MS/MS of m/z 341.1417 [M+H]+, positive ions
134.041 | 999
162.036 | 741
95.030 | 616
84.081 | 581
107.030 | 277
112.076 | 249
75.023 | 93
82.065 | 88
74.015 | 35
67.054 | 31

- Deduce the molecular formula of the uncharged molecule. C18H17FN4O2
- Substructures: amide; benzene ring; pyrrolidine; pyrazole; aryl fluoride
- Structure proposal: O=C(c1cc(-c2cccc(F)c2)no1)N1CCCC1Cn1cccn1
- MS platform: Bruker timsTOF Pro 2
- Collision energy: 60 eV
- Collision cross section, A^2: 183.9
